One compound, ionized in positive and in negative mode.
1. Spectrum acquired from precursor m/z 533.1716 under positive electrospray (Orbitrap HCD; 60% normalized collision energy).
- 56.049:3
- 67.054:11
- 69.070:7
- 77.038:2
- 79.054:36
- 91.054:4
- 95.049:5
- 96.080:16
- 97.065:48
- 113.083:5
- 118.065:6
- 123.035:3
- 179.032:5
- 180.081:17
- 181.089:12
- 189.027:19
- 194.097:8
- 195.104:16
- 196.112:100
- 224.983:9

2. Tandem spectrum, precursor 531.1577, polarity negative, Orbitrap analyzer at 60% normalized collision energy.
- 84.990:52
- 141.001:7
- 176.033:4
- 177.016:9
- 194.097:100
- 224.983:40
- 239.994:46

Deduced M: 532.1643 from 533.1716 as [M+H]+, 532.1650 from 531.1577 as [M-H]-.
Q: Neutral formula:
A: C27H27F3N2O4S
Q: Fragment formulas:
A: from the [M+H]+ precursor, 196.112 C14H14N+, 180.081 C13H10N+, 97.065 C6H9O+, 96.080 C6H10N+, 79.054 C6H7+
Q: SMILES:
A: O=S(=O)(NC1CCCC(N2c3ccccc3CCc3ccccc32)C1O)c1ccc(OC(F)(F)F)cc1
Q: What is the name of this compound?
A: SMAP-2
